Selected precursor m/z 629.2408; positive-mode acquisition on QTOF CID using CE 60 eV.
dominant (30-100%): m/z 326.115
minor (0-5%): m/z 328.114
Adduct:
[2M+Na]+
What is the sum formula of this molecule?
C12H21N3O4S
How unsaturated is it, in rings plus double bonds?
4
